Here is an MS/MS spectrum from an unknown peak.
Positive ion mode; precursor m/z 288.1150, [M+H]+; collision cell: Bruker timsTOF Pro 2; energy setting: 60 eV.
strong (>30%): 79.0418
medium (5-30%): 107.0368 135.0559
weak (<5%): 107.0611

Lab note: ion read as [M+H]+, so M = 288.1150 - 1.0073 = 287.1077 Da.
29 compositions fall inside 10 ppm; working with C15H14FN3O2 (+2.5 ppm; RDBE 10).
Main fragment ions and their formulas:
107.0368 C6H5NO+, loss of C9H10FN2O
79.0418 C5H5N+, loss of C10H10FN2O2
Observed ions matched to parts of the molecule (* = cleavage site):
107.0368 *C(=O)c1ccncc1
79.0418 *c1ccncc1
The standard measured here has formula C15H14FN3O2 and structure O=C(CNC(=O)c1ccncc1)NCc1cccc(F)c1.
